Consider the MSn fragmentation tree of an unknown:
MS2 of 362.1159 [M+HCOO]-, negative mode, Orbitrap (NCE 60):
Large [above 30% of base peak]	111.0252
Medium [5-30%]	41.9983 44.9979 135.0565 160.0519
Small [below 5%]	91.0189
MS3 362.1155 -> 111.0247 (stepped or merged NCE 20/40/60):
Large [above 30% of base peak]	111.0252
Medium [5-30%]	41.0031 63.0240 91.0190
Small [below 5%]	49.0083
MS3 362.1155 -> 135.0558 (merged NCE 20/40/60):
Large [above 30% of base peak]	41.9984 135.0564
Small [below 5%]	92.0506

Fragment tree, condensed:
C17H17FN3O5- -(C11H13N3O4)-> C6H4FO-
C17H17FN3O5- -(C10H10FNO4)-> C7H7N2O-
- From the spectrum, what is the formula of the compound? C16H16FN3O3
- Output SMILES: NC(=O)c1cccc(NC(=O)NCCOc2ccc(F)cc2)c1
